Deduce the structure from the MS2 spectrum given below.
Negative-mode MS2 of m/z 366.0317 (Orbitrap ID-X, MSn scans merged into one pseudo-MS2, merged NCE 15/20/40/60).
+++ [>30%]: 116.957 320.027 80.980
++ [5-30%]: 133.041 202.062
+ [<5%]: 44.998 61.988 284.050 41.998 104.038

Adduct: [M+HCOO]-
Precursor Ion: C15H13ClN3O4S-
Neutral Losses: CH2O2 (formic acid from the adduct) to 320.027
Formula: C14H12ClN3O2S
Smiles: O=C(NCCn1cc(-c2ccoc2)cn1)c1ccc(Cl)s1
